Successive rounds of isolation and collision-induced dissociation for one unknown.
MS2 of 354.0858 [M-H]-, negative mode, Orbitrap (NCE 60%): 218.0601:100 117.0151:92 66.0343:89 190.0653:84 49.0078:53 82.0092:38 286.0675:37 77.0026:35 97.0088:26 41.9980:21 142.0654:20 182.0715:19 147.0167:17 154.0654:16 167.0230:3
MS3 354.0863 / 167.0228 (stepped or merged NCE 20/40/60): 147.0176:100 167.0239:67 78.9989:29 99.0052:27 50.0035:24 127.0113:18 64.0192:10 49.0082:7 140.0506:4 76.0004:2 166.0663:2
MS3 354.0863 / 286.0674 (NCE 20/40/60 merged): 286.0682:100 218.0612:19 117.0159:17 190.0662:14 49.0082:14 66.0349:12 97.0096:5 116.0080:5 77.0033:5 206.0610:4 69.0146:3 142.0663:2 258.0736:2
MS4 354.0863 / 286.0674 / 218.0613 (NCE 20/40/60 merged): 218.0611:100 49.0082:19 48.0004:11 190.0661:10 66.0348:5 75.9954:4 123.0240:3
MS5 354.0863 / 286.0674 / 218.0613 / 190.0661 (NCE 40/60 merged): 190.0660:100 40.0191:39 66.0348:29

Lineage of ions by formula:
C16H12F4N3O2-, minus C11H9NO2 gives C5H3F4N2-
{"formula": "C16H13F4N3O2", "smiles": "O=C(c1ccccc1-n1cccc1)N1N=C(C(F)F)CC1(O)C(F)F"}
